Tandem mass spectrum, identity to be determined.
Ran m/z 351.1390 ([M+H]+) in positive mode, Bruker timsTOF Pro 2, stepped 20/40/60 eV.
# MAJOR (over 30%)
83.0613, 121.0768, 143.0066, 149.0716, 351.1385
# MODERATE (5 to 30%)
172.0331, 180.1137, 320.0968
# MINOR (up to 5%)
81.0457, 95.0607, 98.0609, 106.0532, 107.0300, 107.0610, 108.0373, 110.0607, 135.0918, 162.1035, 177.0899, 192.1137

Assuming [M+H]+, what neutral mass results? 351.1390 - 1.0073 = 350.1317 Da.
There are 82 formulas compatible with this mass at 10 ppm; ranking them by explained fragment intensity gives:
C13H21F2N4O3P -0.6 ppm, 100%
C12H17F3N6O3 +0.9 ppm, 100%
C14H21ClF2N4O2 -1.1 ppm, 100%
C17H20ClFN4O +2.2 ppm, 100%
C15H16F2N6O2 +4.1 ppm, 100%
While C17H20ClFN4O and C12H17F3N6O3 explain an equal share of the peaks, the assignment goes to C17H20ClFN4O (+2.2 ppm, RDBE 9).
Fragment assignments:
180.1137 C9H14N3O+, loss of C8H7ClFN
172.0331 C8H8ClFN+, loss of C9H13N3O
149.0716 C8H9N2O+, loss of C9H12ClFN2
143.0066 C7H5ClF+, loss of C10H16N4O
83.0613 C4H7N2+, loss of C13H14ClFN2O
Fragment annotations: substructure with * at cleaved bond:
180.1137 *C1CC(=O)N(C)C1c1nccn1C
172.0331 *CNCc1cc(Cl)ccc1F
143.0066 *Cc1cc(Cl)ccc1F
83.0613 *c1nccn1C
Our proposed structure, CN1C(=O)CC(CNCc2cc(Cl)ccc2F)C1c1nccn1C, matches the formula C17H20ClFN4O.
